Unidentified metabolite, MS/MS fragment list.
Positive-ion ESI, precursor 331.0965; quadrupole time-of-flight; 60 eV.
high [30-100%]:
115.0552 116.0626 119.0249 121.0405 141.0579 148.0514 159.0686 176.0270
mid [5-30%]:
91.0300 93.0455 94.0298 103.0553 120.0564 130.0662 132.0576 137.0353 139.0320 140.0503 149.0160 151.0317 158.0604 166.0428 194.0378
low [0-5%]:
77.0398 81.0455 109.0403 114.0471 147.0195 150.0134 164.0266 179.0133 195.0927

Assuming [M+H]+, what neutral mass results? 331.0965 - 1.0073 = 330.0892 Da.
Tolerance 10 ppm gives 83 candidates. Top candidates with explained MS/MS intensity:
C12H16FN4O4P -0.3 ppm, 100%
C11H12F2N6O4 +1.3 ppm, 100%
C16H15ClN4O2 +2.6 ppm, 100%
C15H15N4O3P +3.2 ppm, 100%
Explained-intensity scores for C16H15ClN4O2 and C11H12F2N6O4 are indistinguishable; the molecular formula is C16H15ClN4O2 (+2.6 ppm, RDBE 11).
The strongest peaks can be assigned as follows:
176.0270 C10H7ClN+, loss of C6H9N3O2
148.0514 C7H6N3O+, loss of C9H10ClNO
141.0579 C10H7N+, loss of C6H9ClN3O2
121.0405 C6H5N2O+, loss of C10H11ClN2O
116.0626 C9H8+, loss of C7H8ClN4O2
115.0552 C9H7+, loss of C7H9ClN4O2
103.0553 C8H7+, loss of C8H9ClN4O2
Spectrum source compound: c1(C(N)=O)ccc(NC(=O)N2CCc3cc(Cl)ccc3C2)cn1, C16H15ClN4O2.
